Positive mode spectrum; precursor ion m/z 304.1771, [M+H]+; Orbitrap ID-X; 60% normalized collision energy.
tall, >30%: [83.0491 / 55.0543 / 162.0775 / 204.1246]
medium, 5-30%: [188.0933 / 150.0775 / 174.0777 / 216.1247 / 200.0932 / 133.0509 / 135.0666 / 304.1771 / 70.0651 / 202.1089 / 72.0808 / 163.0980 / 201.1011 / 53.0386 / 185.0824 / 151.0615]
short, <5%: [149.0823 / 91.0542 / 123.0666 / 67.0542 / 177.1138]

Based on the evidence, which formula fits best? C15H21N5O2. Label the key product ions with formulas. 162.0775 C7H8N5+, 83.0491 C5H7O+, 55.0543 C4H7+. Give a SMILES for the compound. Cn1ncc2c(N3CC(C)(C)OC4(CCOC4)C3)ncnc21.
